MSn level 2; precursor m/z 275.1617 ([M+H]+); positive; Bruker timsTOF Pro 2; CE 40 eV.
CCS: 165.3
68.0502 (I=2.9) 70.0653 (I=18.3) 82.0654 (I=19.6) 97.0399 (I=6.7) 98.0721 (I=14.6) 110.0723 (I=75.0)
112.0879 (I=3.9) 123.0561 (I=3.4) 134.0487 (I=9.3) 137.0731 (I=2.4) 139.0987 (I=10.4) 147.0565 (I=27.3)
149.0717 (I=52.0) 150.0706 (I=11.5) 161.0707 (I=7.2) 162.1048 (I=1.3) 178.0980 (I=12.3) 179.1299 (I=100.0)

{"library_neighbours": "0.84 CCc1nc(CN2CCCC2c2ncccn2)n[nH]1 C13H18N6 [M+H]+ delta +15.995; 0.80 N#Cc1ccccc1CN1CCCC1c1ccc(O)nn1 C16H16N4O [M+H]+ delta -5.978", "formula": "C13H18N6O", "precursor_ion": "C13H19N6O+", "smiles": "CCc1nc(CN2CCCC2c2ccc(O)nn2)n[nH]1"}
